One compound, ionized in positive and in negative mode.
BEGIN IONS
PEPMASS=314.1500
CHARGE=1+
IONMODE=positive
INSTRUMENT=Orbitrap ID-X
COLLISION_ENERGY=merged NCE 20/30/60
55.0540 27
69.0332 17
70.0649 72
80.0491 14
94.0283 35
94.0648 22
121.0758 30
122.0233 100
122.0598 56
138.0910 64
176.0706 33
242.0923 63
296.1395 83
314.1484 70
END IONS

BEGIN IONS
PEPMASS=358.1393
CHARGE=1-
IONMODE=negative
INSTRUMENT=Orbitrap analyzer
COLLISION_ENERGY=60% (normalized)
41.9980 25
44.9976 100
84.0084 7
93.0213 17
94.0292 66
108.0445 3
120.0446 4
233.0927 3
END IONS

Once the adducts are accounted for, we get 313.1427 from 314.1500 as [M+H]+, 313.1411 from 358.1393 as [M+HCOO]-.
Give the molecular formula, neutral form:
C17H19N3O3
Exercise: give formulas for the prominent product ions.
from the [M+H]+ precursor, 296.1395 C17H18N3O2+; 242.0923 C13H12N3O2+; 122.0598 C7H8NO+; 122.0233 C6H4NO2+; 94.0283 C5H4NO+
Canonical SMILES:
O=C(NCC(O)c1ccccn1)c1ccnc(OCC2CC2)c1
